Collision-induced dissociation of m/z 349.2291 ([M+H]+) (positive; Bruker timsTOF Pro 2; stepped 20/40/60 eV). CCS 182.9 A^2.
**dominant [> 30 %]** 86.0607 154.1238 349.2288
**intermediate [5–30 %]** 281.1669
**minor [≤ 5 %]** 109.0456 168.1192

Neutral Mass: 348.2213
Precursor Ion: C20H30FN2O2+
Fragments: 281.1669 C15H22FN2O2+, 154.1238 C9H16NO+, 86.0607 C4H8NO+
Diagnostic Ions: 109.0456 = fluorobenzyl
Formula: C20H29FN2O2
Rdbe: 7
Groups: amide; tertiary amine; benzene ring; morpholine; aryl fluoride
Name: 4-cyclopentyl-N-[2-(3-fluorophenyl)-2-methylpropyl]morpholine-3-carboxamide
Smiles: CC(C)(CNC(=O)C1COCCN1C1CCCC1)c1cccc(F)c1
